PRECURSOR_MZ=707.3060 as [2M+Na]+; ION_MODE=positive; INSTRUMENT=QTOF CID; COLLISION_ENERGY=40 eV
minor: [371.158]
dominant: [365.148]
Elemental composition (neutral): C19H22N2O4. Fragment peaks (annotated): 365.148 C19H22N2NaO4+.
